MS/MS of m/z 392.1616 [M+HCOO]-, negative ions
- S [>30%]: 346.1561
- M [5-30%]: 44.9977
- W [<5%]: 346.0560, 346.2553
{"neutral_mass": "347.1634", "formula": "C21H21N3O2", "precursor_ion": "C22H22N3O4-", "neutral_losses": "CH2O2 (formic acid from the adduct) to 346.1561", "rdbe": "13", "smiles": "Cc1ccc(C(=O)NCCCNC(=O)c2cccc3ccccc23)cn1", "instrument": "Orbitrap ID-X", "collision_energy": "20% (normalized)"}
